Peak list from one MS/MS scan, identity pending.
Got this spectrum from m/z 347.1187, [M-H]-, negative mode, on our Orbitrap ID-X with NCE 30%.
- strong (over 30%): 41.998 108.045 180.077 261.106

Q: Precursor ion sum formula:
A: C16H19N4O3S-
Q: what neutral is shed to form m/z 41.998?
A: C15H19N3O2S
Q: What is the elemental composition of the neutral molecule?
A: C16H20N4O3S
Q: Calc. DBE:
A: 9
Q: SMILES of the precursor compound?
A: CC(Cc1ccsc1)NC(=O)NCc1cn(C2CC2)c(=O)[nH]c1=O
